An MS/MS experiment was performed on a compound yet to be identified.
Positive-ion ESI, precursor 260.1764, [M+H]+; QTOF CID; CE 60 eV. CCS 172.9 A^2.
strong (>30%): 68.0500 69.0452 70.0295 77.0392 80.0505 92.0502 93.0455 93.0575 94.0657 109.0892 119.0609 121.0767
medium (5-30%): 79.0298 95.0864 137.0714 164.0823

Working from [M+H]+: M = 260.1764 - 1.0073 = 259.1691 Da.
We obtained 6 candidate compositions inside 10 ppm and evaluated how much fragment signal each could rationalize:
C12H22FN3O2 -1.9 ppm, 48%
C15H21N3O +2.6 ppm, 100%
C8H18FN9 +8.5 ppm, 75%
Assigning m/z 70.0295 as C3H4NO+ works for C15H21N3O; the same peak has no subformula in C8H18FN9.
Going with C15H21N3O here - most fragments fit it, +2.6 ppm off, RDBE 7.
Major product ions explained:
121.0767 C7H9N2+, loss of C8H13NO
119.0609 C7H7N2+, loss of C8H15NO
109.0892 C7H11N+, loss of C8H11N2O
94.0657 C6H8N+, loss of C9H14N2O
92.0502 C6H6N+, loss of C9H16N2O
70.0295 C3H4NO+, loss of C12H18N2
68.0500 C4H6N+, loss of C11H16N2O
Top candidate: 2-cyclopropyl-N-(2,2-dimethylcyclopentyl)pyrimidine-5-carboxamide, C15H21N3O, SMILES CC1(C)CCCC1NC(=O)c1cnc(C2CC2)nc1
